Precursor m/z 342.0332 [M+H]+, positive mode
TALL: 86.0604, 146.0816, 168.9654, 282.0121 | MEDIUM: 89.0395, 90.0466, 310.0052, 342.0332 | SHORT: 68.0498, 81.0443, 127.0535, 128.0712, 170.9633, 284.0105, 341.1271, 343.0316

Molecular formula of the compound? C14H16BrNO4
Any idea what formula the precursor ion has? C14H17BrNO4+
Exercise: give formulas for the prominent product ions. 168.9654 C7H6Br+, 146.0816 C6H12NO3+, 86.0604 C4H8NO+
Structure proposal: COC(=O)C1CC(O)CN1C(=O)Cc1cccc(Br)c1
Instrument: Bruker timsTOF Pro 2
Energy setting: 20/40/60 eV combined
CCS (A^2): 169.1
